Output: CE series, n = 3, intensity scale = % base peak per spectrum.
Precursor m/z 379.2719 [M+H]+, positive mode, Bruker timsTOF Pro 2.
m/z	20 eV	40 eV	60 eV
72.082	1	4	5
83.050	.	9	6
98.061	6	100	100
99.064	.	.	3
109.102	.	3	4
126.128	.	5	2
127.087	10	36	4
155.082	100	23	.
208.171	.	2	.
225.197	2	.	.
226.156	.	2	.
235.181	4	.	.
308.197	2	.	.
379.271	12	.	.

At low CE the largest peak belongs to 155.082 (C7H11N2O2+); by high CE, 98.061 (C5H8NO+) is largest.
{"fragments": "155.082 C7H11N2O2+, 127.087 C6H11N2O+, 98.061 C5H8NO+", "formula": "C20H34N4O3", "smiles": "CC1CC1C(=O)NCC1CCC(CNC(=O)CNC(=O)N2CCCC2)CC1"}
